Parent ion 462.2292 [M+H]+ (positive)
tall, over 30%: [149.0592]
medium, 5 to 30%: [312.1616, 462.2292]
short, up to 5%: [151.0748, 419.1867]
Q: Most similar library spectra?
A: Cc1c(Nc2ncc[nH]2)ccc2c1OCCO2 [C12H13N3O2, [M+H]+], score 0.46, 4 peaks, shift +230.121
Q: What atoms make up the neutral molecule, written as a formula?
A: C26H28FN5O2
Q: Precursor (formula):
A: C26H29FN5O2+
Q: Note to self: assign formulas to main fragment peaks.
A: 419.1867 C24H24FN4O2+; 312.1616 C17H19FN5+; 149.0592 C9H9O2+
Q: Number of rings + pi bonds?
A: 15
Q: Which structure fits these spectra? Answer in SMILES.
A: Fc1ccccc1N1CCN(c2ncc3c(n2)CCN(Cc2ccc4c(c2)OCCO4)C3)CC1
Q: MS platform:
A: Orbitrap ID-X
Q: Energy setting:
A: NCE 20%
